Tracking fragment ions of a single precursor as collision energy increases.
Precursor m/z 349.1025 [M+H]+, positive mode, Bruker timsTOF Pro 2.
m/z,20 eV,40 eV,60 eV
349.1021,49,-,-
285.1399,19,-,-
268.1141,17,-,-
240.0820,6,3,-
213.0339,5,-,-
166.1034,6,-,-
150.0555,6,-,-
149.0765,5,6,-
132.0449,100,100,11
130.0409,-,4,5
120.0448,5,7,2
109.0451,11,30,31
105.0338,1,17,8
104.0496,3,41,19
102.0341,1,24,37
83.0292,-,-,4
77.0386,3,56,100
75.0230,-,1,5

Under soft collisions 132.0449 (C8H6NO+) leads; under hard collisions 77.0386 (C6H5+) leads.
- For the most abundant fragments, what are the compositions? 132.0449 C8H6NO+, 109.0451 C7H6F+, 104.0496 C7H6N+, 102.0341 C7H4N+, 77.0386 C6H5+
- Which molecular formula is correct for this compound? C17H17FN2O3S
- Structure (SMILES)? O=S(=O)(Cc1noc2ccccc12)NCCCc1cccc(F)c1
